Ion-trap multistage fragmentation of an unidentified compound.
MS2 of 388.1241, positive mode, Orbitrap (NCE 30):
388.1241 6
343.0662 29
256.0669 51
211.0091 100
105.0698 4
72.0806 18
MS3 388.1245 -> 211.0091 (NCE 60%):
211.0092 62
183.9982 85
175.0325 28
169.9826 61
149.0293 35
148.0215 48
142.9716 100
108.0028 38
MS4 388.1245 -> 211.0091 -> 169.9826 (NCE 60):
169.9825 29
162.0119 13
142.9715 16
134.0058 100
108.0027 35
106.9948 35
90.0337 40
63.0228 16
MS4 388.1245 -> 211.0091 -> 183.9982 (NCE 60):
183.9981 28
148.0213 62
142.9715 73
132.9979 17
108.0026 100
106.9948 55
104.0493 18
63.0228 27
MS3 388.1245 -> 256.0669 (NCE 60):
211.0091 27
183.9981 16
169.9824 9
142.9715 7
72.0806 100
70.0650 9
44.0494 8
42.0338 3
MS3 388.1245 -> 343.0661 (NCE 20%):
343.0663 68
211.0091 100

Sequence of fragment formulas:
C20H23ClN3OS+ -(C11H15NO)-> C9H8ClN2S+ -(C2H3N)-> C7H5ClNS+
C20H23ClN3OS+ -(C11H15NO)-> C9H8ClN2S+ -(CHN)-> C8H7ClNS+
C20H23ClN3OS+ -(C9H8O)-> C11H15ClN3S+
C20H23ClN3OS+ -(C2H7N)-> C18H16ClN2OS+
Question: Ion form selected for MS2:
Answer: [M+H]+
Question: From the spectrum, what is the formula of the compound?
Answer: C20H22ClN3OS
Question: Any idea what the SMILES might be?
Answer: CN(C)CCN(C(=O)CCc1ccccc1)c1nc2c(Cl)cccc2s1
